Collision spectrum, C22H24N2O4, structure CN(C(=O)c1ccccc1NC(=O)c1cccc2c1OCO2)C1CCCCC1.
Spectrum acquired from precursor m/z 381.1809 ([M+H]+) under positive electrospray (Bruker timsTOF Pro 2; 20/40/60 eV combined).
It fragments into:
83.0856:31[C6H11+] 90.0340:35[C6H4N+] 114.1281:282[C7H16N+] 121.0287:28[C7H5O2+] 146.0239:345[C8H4NO2+] 149.0237:566[C8H5O3+] 268.0611:999[C15H10NO4+]
CCS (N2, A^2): 191.8
